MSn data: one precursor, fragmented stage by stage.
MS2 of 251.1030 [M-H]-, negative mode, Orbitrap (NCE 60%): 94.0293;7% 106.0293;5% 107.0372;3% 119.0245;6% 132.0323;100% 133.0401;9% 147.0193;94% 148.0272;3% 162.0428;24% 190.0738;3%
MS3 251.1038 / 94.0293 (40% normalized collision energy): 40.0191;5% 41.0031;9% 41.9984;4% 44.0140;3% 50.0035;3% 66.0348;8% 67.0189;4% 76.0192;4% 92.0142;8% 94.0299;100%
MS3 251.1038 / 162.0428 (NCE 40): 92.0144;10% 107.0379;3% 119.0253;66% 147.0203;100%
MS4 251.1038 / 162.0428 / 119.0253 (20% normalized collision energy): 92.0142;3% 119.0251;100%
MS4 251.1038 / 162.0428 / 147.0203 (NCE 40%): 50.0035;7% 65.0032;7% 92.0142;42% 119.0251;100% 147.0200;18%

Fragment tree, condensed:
C12H15N2O4-, minus C7H11NO3 gives C5H4NO-
C12H15N2O4-, minus C4H9O2 gives C8H6N2O2-, minus C2H3O gives C6H3N2O-
C12H15N2O4-, minus C4H9O2 gives C8H6N2O2-, minus CH3 gives C7H3N2O2-
- State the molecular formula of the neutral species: C12H16N2O4
- SMILES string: c1cnc(OC)c(C(=O)N(CCC)CC(=O)O)c1
